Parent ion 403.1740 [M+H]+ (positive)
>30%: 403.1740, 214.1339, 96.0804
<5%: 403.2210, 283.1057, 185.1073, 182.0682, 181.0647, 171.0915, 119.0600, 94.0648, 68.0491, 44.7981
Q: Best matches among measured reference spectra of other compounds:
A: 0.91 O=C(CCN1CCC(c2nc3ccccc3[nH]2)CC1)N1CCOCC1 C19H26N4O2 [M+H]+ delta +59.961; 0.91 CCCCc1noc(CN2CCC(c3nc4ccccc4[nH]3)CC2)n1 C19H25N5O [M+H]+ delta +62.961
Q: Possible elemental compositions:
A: C21H21F3N4O (-0.1 ppm), C18H28ClFN4OS (+2.7 ppm), C10H23F5N6O5 (+4.3 ppm), C11H22F4N10S (-4.6 ppm); 63 CHNOPSFCl formulas within 5 ppm
Q: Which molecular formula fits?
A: C21H21F3N4O
Q: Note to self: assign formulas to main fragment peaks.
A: 214.1339 C13H16N3+, 171.0915 C11H11N2+, 96.0804 C6H10N+
Q: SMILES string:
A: O=C(CN1CCC(c2nc3ccccc3[nH]2)CC1)Nc1ccccc1C(F)(F)F
Q: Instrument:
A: Orbitrap ID-X
Q: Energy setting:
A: NCE 20/45/60 merged
